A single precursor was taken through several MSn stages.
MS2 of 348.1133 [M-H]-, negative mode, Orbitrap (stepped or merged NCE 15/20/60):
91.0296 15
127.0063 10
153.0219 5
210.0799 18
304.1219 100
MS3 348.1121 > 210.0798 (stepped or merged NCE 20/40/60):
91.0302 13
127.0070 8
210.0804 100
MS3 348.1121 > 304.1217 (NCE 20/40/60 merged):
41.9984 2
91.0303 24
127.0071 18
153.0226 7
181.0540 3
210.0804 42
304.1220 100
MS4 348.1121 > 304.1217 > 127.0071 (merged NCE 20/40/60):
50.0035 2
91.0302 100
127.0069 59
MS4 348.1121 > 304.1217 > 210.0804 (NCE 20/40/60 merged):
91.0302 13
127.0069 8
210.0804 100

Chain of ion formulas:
C17H19ClN3O3- -(C7H6O3)-> C10H13ClN3-
C17H19ClN3O3- -(CO2)-> C16H19ClN3O- -(C11H15NO)-> C5H4ClN2-
C17H19ClN3O3- -(CO2)-> C16H19ClN3O- -(C6H6O)-> C10H13ClN3-
Which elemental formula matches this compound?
C17H20ClN3O3
Any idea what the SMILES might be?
O=C(O)C1(C(=O)N2CCC(Nc3ncccc3Cl)CC2)CC=CC1
